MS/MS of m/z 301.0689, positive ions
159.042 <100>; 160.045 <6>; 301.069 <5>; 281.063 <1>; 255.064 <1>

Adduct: [M+H]+
Neutral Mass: 300.0609
Candidate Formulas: C14H11F3O4 (+2.3 ppm), C20H12OS (+2.5 ppm), C12H8N6O4 (+3.1 ppm), C13H13FO7 (-9.7 ppm); 63 CHNOPSFCl formulas within 10 ppm
Formula: C14H11F3O4
Smiles: O=c1cc(CO)occ1OCc1ccccc1C(F)(F)F
Instrument: Bruker timsTOF Pro 2
Collision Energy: 20 eV
Ccs: 160.4
